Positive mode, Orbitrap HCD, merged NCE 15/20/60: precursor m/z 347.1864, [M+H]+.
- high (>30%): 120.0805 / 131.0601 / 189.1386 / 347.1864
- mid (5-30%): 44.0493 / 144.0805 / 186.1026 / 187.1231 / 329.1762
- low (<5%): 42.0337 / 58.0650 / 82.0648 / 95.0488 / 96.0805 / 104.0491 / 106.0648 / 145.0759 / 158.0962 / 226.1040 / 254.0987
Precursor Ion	C21H23N4O+
Formula	C21H22N4O
Rdbe	13
Groups	amide; aniline nitrogen; benzene ring; pyrrolidine; pyrazole
Smiles	O=C(Cc1ccc2[nH]ncc2c1)N1CC2CN(c3ccccc3)CC2C1
Name	2-(1H-indazol-5-yl)-1-{5-phenyl-octahydropyrrolo[3,4-c]pyrrol-2-yl}ethan-1-one
